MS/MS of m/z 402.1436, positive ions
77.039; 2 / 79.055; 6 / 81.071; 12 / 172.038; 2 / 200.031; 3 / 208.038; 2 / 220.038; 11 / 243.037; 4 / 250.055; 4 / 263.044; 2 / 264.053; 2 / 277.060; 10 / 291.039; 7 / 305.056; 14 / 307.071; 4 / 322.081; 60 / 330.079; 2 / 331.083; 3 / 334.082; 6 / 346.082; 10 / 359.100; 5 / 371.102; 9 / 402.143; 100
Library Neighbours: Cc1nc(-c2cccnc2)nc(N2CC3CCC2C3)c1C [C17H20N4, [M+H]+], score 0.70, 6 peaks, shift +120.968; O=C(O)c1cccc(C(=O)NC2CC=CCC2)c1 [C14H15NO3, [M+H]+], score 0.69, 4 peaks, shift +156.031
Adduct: [M+H]+
Candidate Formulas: C23H22ClF2NO (+1.3 ppm), C21H18F3N3O2 (+3.0 ppm), C13H20FN9O3S (-7.6 ppm), C15H24ClN7O2S (-9.3 ppm); 139 CHNOPSFCl formulas within 10 ppm
Formula: C21H18F3N3O2
Precursor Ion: C21H19F3N3O2+
Fragments: 371.102 C20H14F3N2O2+; 346.082 C17H11F3N3O2+; 322.081 C15H11F3N3O2+; 277.060 C14H8F3N2O+; 81.071 C6H9+
Smiles: Cc1noc2nc(-c3cccc(C(F)(F)F)c3)cc(C(=O)N3CC4CC3(C)C4)c12
Instrument: Bruker timsTOF Pro 2
Collision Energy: 20/40/60 eV combined
Ccs: 194.3
